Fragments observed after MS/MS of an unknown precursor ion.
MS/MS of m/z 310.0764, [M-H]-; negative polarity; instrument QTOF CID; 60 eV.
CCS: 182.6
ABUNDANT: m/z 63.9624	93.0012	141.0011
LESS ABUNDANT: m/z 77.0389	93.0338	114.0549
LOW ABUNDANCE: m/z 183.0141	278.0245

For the [M-H]- case the neutral comes to 310.0764 + 1.0073 = 311.0837 Da.
There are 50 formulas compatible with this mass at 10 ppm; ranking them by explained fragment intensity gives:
C11H18FNO6S -0.7 ppm, 100%
C14H17NO5S +3.0 ppm, 100%
C12H14FN5O2S -5.0 ppm, 100%
C9H18ClN5O3S +5.7 ppm, 100%
Tie-break: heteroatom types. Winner C14H17NO5S (+3.0 ppm, RDBE 7); runner-up C11H18FNO6S needs more element kinds.
Major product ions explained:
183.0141 C8H7O3S-, loss of C6H9NO2
141.0011 C6H5O2S-, loss of C8H11NO3
114.0549 C5H8NO2-, loss of C9H8O3S
93.0012 C2H5O2S-, loss of C12H11NO3
77.0389 C6H5-, loss of C8H11NO5S
63.9624 O2S-, loss of C14H16NO3
Give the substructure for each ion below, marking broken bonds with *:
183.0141 *CS(=O)(=O)c1ccccc1C(*)=O
141.0011 *c1ccccc1S(*)(=O)=O
114.0549 *N1CCC(C(=O)O)C1
93.0012 *S(=O)(=O)CC
Result: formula C14H17NO5S, SMILES CCS(=O)(=O)c1ccccc1C(=O)N1CCC(C(=O)O)C1
